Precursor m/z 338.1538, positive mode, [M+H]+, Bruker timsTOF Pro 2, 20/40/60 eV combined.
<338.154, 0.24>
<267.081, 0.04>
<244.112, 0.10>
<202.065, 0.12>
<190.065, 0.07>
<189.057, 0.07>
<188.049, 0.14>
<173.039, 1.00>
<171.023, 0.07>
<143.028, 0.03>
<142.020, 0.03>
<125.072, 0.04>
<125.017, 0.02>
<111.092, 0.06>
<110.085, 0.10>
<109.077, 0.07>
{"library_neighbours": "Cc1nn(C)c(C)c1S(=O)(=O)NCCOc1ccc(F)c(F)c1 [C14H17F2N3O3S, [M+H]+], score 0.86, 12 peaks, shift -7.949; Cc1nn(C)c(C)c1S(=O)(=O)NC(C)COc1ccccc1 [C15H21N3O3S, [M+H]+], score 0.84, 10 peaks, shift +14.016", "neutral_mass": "337.1460", "candidate_formulas": "C16H23N3O3S (+1.5 ppm), C14H28NO4PS (-3.4 ppm), C18H21F2NO3 (-7.2 ppm); 48 CHNOPSFCl formulas within 10 ppm", "formula": "C16H23N3O3S", "rdbe": "7", "name": "1,3,5-trimethyl-N-(2-phenoxybutyl)-1H-pyrazole-4-sulfonamide", "smiles": "CCC(CNS(=O)(=O)c1c(C)nn(C)c1C)Oc1ccccc1"}
